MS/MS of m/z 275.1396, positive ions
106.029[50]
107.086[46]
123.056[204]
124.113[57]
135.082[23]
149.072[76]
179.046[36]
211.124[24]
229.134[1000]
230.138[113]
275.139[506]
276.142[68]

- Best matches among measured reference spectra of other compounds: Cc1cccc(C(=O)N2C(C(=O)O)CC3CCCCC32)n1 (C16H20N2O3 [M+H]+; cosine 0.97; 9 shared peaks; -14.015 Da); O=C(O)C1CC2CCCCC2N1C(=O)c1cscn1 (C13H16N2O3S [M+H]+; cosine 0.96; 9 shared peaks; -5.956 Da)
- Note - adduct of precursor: [M+H]+
- Which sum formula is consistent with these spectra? C15H18N2O3
- What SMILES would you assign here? O=C(O)C1CC2CCCCC2N1C(=O)c1ccccn1
- Which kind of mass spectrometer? Bruker timsTOF Pro 2
- Energy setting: 20 eV
- CCS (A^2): 161.4
